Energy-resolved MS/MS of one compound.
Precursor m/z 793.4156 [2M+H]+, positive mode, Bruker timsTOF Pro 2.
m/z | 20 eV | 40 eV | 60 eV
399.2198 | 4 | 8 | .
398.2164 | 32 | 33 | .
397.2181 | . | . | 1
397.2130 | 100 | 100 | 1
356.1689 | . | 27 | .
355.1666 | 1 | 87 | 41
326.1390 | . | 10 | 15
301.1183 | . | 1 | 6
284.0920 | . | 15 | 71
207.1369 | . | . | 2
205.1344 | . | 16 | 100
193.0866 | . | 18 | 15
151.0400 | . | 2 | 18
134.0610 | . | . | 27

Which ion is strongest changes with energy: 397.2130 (C23H29N2O4+) at the low end, 205.1344 (C12H17N2O+) at the high end.
1. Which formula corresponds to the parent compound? C23H28N2O4
2. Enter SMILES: COc1ccc(C(=O)Nc2cc(C(=O)NCC3CC3)ccc2C)c(OC(C)C)c1
